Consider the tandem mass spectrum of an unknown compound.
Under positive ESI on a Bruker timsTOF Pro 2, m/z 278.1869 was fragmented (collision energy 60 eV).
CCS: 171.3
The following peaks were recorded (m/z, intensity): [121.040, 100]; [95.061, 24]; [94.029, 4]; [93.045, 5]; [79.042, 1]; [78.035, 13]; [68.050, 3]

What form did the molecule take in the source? [M+H]+
Chemical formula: C15H23N3O2
Any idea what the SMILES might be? N(CC1CCOC1C(C)(C)C)C(=O)Nc1cccnc1
